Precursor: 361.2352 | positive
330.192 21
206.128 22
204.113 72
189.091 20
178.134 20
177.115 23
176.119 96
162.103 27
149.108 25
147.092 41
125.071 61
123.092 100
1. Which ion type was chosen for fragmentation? [M+H]+
2. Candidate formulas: C18H28N6O2 (+1.5 ppm), C12H30F2N6O4 (-4.8 ppm), C22H32O4 (-5.9 ppm), C19H33FO5 (-9.1 ppm), C10H29FN8O5 (+9.5 ppm); 30 CHNOPSFCl formulas within 10 ppm
3. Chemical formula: C18H28N6O2
4. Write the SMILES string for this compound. Cc1nn(C)c(C)c1C1C(NCc2noc(C(C)(C)C)n2)CC(=O)N1C
5. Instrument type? Bruker timsTOF Pro 2
6. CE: 40 eV
7. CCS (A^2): 190.0
